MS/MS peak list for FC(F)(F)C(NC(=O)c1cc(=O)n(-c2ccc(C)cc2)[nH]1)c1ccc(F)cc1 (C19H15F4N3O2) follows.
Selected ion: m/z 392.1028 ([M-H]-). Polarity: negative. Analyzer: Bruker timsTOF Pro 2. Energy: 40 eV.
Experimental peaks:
131.0614 23
145.0198 10
155.0620 61
171.0370 30
171.0559 29
173.0710 13
198.0167 61
199.0313 100
211.0511 11
217.0471 10
219.0374 90
276.0928 25
304.0894 15
324.0960 76
332.0855 51
352.0908 49
Ion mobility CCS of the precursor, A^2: 192.7
